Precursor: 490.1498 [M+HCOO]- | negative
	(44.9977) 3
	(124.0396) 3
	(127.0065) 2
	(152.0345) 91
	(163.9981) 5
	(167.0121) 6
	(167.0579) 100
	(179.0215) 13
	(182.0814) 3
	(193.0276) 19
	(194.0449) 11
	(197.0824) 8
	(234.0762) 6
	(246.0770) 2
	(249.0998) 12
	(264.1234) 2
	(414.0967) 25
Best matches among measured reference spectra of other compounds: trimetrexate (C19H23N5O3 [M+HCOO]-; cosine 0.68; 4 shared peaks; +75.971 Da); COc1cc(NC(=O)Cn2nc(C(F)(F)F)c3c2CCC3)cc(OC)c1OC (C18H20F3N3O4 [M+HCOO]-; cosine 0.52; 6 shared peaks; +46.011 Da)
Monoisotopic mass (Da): 445.1517
Formula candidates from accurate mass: C21H24ClN5O4 (-0.2 ppm), C12H25F5N5O5P (+0.6 ppm), C18H33ClFNO4S2 (-1.7 ppm), C18H24FN3O9 (+4.4 ppm), C17H32ClNO8S (-4.8 ppm); 102 CHNOPSFCl formulas within 5 ppm
Proposed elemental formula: C21H24ClN5O4
Fragment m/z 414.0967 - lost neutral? C3H8O2
Sum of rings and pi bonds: 12
Deduced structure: COc1cc(NC(=O)C2CCCN(c3nnc4ccc(Cl)cn34)C2)cc(OC)c1OC
What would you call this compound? 1-{6-CHLORO-[1,2,4]TRIAZOLO[4,3-A]PYRIDIN-3-YL}-N-(3,4,5-TRIMETHOXYPHENYL)PIPERIDINE-3-CARBOXAMIDE
MS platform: Orbitrap ID-X
CE: NCE 60
